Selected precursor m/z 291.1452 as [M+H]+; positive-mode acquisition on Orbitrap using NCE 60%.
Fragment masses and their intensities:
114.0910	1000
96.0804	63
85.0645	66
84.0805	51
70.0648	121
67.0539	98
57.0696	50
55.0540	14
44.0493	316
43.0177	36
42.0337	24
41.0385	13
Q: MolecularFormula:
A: C14H18N4O3
Q: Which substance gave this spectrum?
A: 2-[(2R)-2-(hydroxymethyl)pyrrolidin-1-yl]-N-(2-oxo-2,3-dihydro-1H-1,3-benzodiazol-5-yl)acetamide
Q: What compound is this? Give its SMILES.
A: O=C(CN1CCCC1CO)Nc1ccc2[nH]c(=O)[nH]c2c1
